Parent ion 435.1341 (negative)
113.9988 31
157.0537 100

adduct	[M-H]-
formula	C22H21ClN6O2
precursor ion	C22H20ClN6O2-
fragments	157.0537 C7H10ClN2-; 113.9988 C4H3ClN2-
smiles	CCCCc1nc(Cl)c(C(=O)O)n1Cc1ccc(-c2ccccc2-c2nn[nH]n2)cc1
name	Losartan carboxylic acid
instrument	Orbitrap ID-X
collision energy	60% (normalized)
